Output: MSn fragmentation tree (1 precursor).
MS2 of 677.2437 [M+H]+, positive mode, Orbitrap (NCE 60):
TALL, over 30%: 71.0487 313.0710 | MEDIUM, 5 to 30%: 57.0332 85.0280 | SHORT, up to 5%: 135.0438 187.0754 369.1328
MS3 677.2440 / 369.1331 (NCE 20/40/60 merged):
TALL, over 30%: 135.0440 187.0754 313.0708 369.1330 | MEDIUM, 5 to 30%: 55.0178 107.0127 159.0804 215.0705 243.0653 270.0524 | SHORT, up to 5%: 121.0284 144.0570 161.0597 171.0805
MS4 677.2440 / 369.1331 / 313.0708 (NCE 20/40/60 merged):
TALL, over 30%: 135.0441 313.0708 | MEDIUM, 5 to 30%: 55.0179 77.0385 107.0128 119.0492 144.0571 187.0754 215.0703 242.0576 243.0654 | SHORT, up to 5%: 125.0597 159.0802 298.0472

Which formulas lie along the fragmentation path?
C33H41O15+, minus C12H20O9 gives C21H21O6+, minus C4H8 gives C17H13O6+
{"formula": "C33H40O15", "class": "Flavonoid glycosides", "smiles": "COc1ccc(-c2oc3c(CC=C(C)C)c(OC4OC(CO)C(O)C(O)C4O)cc(O)c3c(=O)c2OC2OC(C)C(O)C(O)C2O)cc1", "name": "Icariin"}
